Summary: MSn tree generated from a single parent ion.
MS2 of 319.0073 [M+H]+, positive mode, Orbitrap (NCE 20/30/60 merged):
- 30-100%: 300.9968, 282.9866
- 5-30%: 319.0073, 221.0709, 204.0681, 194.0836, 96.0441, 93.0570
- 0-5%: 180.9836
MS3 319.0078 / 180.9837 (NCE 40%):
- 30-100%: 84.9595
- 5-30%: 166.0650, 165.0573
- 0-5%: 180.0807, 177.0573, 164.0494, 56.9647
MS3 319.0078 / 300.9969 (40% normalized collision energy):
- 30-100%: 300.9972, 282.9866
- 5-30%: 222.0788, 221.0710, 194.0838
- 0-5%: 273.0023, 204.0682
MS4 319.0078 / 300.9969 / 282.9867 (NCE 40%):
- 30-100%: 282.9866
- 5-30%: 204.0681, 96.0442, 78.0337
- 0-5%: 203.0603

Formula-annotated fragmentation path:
C14H12BrN2O2+, minus H2O gives C14H10BrN2O+, minus H2O gives C14H8BrN2+
Neutral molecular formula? C14H11BrN2O2. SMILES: O=C1Nc2ccc(Br)cc2C1(O)Cc1ccccn1.
